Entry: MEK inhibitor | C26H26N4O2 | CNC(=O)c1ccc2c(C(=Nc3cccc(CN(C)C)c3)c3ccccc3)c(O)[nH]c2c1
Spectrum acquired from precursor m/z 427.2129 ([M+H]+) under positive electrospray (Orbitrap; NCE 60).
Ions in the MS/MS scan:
+++ (> 30 %): 58.029 [C2H4NO+] 193.089 [C14H11N+] 194.096 [C14H12N+] 204.081 [C15H10N+] 219.092 [C15H11N2+] 222.092 280.112 295.123 [C21H15N2+] 297.139 [C21H17N2+] 307.123 [C22H15N2+] 310.110 [C21H14N2O+] 325.133 [C22H17N2O+].
